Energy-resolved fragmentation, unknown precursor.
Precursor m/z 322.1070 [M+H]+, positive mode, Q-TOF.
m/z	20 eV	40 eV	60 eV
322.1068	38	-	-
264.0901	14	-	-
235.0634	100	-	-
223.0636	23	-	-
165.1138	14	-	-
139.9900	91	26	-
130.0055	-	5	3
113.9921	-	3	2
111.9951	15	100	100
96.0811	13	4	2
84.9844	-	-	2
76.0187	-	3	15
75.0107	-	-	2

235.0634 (C12H12ClN2O+) is most intense at low collision energy but is overtaken by 111.9951 (C5H3ClN+) at high collision energy.
FRAGMENTS	235.0634 C12H12ClN2O+; 223.0636 C11H12ClN2O+; 165.1138 C8H13N4+; 139.9900 C6H3ClNO+; 111.9951 C5H3ClN+; 96.0811 C6H10N+; 76.0187 C5H2N+
FORMULA	C14H16ClN5O2
NAME	1-(5-chloropyridine-2-carbonyl)-3-[(1H-1,2,3-triazol-1-yl)methyl]piperidin-3-ol
SMILES	O=C(c1ccc(Cl)cn1)N1CCCC(O)(Cn2ccnn2)C1
